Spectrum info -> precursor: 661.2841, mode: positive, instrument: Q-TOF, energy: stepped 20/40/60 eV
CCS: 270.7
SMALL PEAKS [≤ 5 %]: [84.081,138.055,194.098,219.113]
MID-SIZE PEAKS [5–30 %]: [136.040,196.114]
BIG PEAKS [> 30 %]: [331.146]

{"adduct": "[2M+H]+", "formula": "C18H19FN2O3", "fragments": "331.146 C18H20FN2O3+; 136.040 C7H6NO2+; 84.081 C5H10N+", "diagnostic_ions": "84.081 = tetrahydropyridinium (piperidine type)", "name": "5-[4-(2-fluorophenoxy)piperidine-1-carbonyl]-4-methyl-1,2-dihydropyridin-2-one", "smiles": "Cc1cc(=O)[nH]cc1C(=O)N1CCC(Oc2ccccc2F)CC1"}
